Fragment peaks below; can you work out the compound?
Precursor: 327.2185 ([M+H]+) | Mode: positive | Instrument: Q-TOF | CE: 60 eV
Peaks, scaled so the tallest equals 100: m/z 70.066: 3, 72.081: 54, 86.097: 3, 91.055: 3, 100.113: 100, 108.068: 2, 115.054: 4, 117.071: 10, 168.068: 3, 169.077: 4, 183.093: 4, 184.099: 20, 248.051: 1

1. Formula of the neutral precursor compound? C19H26N4O
2. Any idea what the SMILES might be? CCN(CC)CCn1cc(NC(=O)C2CCc3ccccc32)cn1
